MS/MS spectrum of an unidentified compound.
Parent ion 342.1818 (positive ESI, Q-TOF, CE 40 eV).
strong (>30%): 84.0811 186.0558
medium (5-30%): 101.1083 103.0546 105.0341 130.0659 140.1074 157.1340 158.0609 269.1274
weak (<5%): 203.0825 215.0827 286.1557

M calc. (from [M+H]+): 342.1818 - 1.0073 = 341.1745 Da
My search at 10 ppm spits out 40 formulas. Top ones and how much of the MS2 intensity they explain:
C12H23N9OS -0.3 ppm, 96%
C19H23N3O3 +1.7 ppm, 96%
C14H24ClN7O +4.2 ppm, 95%
Fragment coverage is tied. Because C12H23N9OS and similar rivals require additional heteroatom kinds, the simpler C19H23N3O3 is chosen (+1.7 ppm; RDBE 10).
Can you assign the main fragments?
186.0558 C11H8NO2+, loss of C8H16N2O
158.0609 C10H8NO+, loss of C9H16N2O2
130.0659 C9H8N+, loss of C10H16N2O3
105.0341 C7H5O+, loss of C12H19N3O2
84.0811 C5H10N+, loss of C14H14N2O3; tetrahydropyridinium (piperidine type)
Product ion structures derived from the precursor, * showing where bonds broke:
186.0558 *C(=O)Cc1cc(-c2ccccc2)on1
158.0609 *Cc1cc(-c2ccccc2)on1
84.0811 *C1CCCN(*)C1
The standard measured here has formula C19H23N3O3 and structure CCC(=O)NC1CCCN(C(=O)Cc2cc(-c3ccccc3)on2)C1.
